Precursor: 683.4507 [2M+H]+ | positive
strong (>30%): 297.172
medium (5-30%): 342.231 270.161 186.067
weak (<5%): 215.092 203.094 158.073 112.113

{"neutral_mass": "341.2216", "formula": "C19H27N5O", "smiles": "CCC1(N(C)C)CCN(C(=O)Cc2ccc(-n3cnnc3)cc2)CC1", "instrument": "Bruker timsTOF Pro 2", "collision_energy": "60 eV", "ccs": "269.3"}
